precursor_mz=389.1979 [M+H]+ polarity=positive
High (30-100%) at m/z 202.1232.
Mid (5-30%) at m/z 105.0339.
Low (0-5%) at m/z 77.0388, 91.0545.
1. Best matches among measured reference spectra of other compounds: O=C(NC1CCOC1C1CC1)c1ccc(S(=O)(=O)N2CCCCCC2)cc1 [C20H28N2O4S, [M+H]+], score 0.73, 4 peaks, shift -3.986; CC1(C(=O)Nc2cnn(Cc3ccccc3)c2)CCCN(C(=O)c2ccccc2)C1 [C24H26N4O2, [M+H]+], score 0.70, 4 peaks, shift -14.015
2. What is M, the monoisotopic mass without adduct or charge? 388.1899
3. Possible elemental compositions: C13H33N4O5PS (-0.8 ppm), C23H24N4O2 (+1.8 ppm), C19H29FO7 (+2.3 ppm), C16H21FN10O (+5.8 ppm), C15H32O11 (-9.9 ppm); 88 CHNOPSFCl formulas within 10 ppm
4. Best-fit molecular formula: C23H24N4O2
5. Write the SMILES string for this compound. O=C(Nc1cnn(CC2CCCCN2C(=O)c2ccccc2)c1)c1ccccc1
6. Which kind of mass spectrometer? Bruker timsTOF Pro 2
7. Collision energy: 40 eV
8. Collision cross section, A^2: 192.2
